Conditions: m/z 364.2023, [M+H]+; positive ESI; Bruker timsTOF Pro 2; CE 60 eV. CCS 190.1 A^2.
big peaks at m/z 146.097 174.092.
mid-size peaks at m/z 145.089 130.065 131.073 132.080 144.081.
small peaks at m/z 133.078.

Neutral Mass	363.1947
Fragments	174.092 C11H12NO+; 146.097 C10H12N+; 145.089 C10H11N+; 144.081 C10H10N+; 132.080 C9H10N+; 131.073 C9H9N+; 130.065 C9H8N+
Formula	C22H25N3O2
Rdbe	12
Groups	lactam, aniline nitrogen, benzene ring
Smiles	CN1C(=O)CCc2cc(CNc3cccc(N4CCCCC4=O)c3)ccc21
Name	1-methyl-6-({[3-(2-oxopiperidin-1-yl)phenyl]amino}methyl)-1,2,3,4-tetrahydroquinolin-2-one
